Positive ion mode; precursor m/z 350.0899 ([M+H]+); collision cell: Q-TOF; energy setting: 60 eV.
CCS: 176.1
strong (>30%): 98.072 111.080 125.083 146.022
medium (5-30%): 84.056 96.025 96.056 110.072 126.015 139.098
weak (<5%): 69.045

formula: C12H14F3N5O2S
smiles: Cc1nnc(CN(C)S(=O)(=O)c2ccc(C(F)(F)F)nc2)n1C
